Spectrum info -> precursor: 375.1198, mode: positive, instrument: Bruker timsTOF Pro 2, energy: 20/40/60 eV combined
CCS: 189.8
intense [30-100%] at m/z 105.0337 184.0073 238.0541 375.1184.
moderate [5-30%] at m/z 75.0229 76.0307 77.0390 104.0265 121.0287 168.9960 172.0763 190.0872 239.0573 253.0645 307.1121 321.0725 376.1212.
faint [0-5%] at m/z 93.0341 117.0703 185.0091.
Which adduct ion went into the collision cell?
[M+H]+
Suggest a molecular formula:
C16H20F2N2O4S
The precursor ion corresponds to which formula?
C16H21F2N2O4S+
Write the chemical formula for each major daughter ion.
321.0725 C12H15F2N2O4S+, 253.0645 C11H13N2O3S+, 105.0337 C7H5O+
Structure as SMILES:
O=C(c1cccc(S(=O)(=O)NCC2CC2)c1)N1CCC(OC(F)F)C1
